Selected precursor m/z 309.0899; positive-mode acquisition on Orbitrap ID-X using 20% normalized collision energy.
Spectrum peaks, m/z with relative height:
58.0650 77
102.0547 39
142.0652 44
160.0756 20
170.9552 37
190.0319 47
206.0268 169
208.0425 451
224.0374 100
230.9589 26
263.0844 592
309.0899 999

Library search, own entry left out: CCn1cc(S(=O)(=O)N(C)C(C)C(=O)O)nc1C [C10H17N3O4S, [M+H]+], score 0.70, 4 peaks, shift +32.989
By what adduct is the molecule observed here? [M+H]+
Candidate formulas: C14H16N2O4S (-1.5 ppm), C15H17FN2S2 (+2.9 ppm), C14H22ClFS2 (-3.0 ppm), C20H11F3 (+4.3 ppm), C13H19F2O2PS (+4.8 ppm); 33 CHNOPSFCl formulas within 5 ppm
Determine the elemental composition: C14H16N2O4S
Label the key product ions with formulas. 263.0844 C13H15N2O2S+; 208.0425 C10H10NO2S+; 206.0268 C10H8NO2S+; 190.0319 C10H8NOS+; 142.0652 C10H8N+; 102.0547 C4H8NO2+; 58.0650 C3H8N+
Putative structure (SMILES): Cc1cc(S(=O)(=O)N(C)C(C)C(=O)O)c2ncccc2c1
